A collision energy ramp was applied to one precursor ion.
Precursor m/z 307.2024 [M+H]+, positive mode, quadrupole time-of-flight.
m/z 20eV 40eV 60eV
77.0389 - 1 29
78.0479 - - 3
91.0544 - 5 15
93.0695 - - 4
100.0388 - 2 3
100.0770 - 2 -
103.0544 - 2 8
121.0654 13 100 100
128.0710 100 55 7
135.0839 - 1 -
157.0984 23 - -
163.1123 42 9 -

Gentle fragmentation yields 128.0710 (C6H10NO2+) as the main ion, while stronger fragmentation makes 121.0654 (C8H9O+) the main ion.
Q: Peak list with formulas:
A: 163.1123 C11H15O+, 157.0984 C7H13N2O2+, 128.0710 C6H10NO2+, 121.0654 C8H9O+, 91.0544 C7H7+, 77.0389 C6H5+
Q: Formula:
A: C17H26N2O3
Q: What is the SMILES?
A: CCCOc1ccc(CNC(=O)N(C)C2CCOC2)c(C)c1
